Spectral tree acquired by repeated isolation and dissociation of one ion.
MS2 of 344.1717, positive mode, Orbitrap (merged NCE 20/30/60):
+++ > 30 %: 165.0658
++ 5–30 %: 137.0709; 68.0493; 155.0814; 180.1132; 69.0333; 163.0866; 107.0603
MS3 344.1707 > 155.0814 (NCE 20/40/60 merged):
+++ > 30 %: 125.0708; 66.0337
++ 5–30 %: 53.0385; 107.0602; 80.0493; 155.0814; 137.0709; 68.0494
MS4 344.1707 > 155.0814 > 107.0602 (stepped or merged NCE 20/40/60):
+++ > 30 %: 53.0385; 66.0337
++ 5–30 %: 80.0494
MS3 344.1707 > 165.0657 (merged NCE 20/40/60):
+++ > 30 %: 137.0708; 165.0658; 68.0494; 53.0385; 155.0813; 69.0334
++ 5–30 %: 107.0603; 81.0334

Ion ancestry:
C17H22N5O3+ -(C9H13N3O)-> C8H9N2O2+
So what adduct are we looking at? [M+H]+
What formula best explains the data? C17H21N5O3
Which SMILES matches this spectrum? Cc1ncn(CC(=O)NCCn2nc(C3CC3)ccc2=O)c(=O)c1C
